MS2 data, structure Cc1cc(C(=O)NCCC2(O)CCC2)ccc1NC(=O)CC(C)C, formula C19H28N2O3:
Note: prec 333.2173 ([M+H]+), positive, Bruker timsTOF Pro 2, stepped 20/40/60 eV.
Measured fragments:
over 30%	134.0607,218.1187,315.2073
5 to 30%	79.0550,106.0657,108.0813,135.0569,235.1452
up to 5%	77.0396,81.0703,192.1391,236.1373,333.2180
